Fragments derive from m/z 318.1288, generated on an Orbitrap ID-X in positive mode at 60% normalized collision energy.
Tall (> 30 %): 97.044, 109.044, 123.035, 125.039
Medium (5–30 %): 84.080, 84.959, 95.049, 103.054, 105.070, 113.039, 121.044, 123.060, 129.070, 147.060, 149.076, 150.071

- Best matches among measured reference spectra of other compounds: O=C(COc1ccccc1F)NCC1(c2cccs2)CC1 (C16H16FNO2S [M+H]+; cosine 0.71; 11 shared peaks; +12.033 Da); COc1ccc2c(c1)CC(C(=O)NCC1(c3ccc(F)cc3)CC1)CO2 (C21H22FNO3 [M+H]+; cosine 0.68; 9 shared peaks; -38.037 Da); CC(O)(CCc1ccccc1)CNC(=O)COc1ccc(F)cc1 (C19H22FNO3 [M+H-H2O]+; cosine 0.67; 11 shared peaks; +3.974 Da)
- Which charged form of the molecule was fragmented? [M+H]+
- Identify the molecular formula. C18H17F2NO2
- Predicted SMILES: O=C(COc1ccc(F)cc1)NCC1(c2ccc(F)cc2)CC1
